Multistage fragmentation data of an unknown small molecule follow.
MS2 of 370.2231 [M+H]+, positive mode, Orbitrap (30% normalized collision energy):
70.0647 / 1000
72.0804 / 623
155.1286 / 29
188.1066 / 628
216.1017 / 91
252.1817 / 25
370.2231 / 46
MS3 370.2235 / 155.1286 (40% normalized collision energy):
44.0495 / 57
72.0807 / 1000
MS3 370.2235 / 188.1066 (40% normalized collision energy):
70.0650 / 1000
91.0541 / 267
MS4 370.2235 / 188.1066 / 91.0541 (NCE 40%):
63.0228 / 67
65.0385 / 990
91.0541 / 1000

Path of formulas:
C20H28N5O2+, minus C13H13NO2 gives C7H15N4+
C20H28N5O2+, minus C8H14N4O gives C12H14NO+, minus C5H7NO gives C7H7+
What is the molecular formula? C20H27N5O2
2D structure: CN(C)CCn1ccc(NC(=O)C2CCCN2C(=O)Cc2ccccc2)n1
